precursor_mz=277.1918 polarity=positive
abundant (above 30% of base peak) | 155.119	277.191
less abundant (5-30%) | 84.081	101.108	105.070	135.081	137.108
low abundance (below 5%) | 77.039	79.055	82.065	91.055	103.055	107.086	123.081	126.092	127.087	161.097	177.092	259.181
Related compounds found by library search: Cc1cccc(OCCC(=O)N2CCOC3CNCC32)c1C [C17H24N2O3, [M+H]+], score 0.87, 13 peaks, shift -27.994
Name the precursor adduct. [M+H]+
Empirical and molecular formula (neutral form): C16H24N2O2
What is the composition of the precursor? C16H25N2O2+
Propose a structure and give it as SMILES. Cc1ccc(OCCC(=O)N2CCC(CN)C2)cc1C
Instrument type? Bruker timsTOF Pro 2
Energy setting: 20/40/60 eV combined
Collision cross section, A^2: 166.8
